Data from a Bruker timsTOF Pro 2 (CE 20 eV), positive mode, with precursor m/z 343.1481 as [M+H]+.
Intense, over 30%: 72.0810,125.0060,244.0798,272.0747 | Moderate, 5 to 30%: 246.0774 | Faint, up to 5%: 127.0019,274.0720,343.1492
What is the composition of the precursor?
C19H23N2O2S+
Top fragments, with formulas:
244.0798 C14H14NOS+, 125.0060 C6H5OS+, 72.0810 C4H10N+
Formula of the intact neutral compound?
C19H22N2O2S
RDB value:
10
Which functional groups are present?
amide; benzene ring; pyrrolidine; thiophene
Give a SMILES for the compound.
Cc1ccsc1C(=O)NC(Cc1ccccc1)C(=O)N1CCCC1
